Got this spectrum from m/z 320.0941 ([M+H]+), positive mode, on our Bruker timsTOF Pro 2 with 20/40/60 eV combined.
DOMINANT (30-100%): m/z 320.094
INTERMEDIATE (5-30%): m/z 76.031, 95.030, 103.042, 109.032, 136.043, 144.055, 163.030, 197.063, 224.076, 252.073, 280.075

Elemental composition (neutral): C17H10FN5O. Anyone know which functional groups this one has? nitrile; benzene ring; pyrimidine; aryl fluoride. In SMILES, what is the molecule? N#CCn1c(=O)n2nc(-c3cccc(F)c3)nc2c2ccccc21.
